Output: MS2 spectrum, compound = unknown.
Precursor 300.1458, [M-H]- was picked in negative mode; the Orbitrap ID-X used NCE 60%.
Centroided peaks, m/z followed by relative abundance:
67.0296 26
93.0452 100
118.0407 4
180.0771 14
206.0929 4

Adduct [M-H]- -> M = 300.1458 + 1.0073 = 301.1531 Da
Of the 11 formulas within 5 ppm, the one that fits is C15H19N5O2 (-2.7 ppm, RDBE 9).
Going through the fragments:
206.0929 C10H12N3O2-, loss of C5H6N2
180.0771 C8H10N3O2-, loss of C7H8N2
118.0407 C6H4N3-, loss of C9H14N2O2
93.0452 C5H5N2-, loss of C10H13N3O2
67.0296 C3H3N2-, loss of C12H15N3O2
Fragment-to-structure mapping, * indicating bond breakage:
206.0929 *CCN(CC*)c1nc(=O)cc(COC)[nH]1
93.0452 *N(*)c1ccccn1
Confirmed: c1(COC)cc(=O)nc(N2CCN(c3ccccn3)CC2)[nH]1 (C15H19N5O2).
